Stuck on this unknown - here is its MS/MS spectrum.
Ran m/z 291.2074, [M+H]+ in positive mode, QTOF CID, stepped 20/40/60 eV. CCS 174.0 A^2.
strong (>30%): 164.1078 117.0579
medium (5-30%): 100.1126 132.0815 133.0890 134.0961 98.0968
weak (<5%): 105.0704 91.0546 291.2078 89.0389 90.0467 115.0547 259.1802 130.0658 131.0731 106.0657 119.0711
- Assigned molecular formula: C17H26N2O2
- Annotation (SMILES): COCc1cccc(NC(C)C(=O)N2CCC(C)CC2)c1
- Record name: 2-{[3-(methoxymethyl)phenyl]amino}-1-(4-methylpiperidin-1-yl)propan-1-one
